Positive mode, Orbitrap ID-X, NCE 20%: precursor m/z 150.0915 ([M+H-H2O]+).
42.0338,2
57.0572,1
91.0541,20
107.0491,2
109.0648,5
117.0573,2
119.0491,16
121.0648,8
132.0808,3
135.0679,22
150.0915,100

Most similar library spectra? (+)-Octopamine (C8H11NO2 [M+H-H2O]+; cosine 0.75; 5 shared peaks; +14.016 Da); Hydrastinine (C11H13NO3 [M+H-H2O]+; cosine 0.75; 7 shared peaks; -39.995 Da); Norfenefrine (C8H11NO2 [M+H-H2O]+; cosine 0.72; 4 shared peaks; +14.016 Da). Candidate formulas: C9H13NO2 (+1.0 ppm). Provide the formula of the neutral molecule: C9H13NO2. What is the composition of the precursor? C9H12NO+. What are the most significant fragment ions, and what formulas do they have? 135.0679 C8H9NO+; 121.0648 C8H9O+; 119.0491 C8H7O+; 109.0648 C7H9O+; 91.0541 C7H7+. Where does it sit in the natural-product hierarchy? Alkaloids / Tyrosine alkaloids / Phenylethylamines. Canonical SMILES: CNCC(O)c1ccc(O)cc1. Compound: (-)-Synephrine. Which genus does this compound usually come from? Citrus.
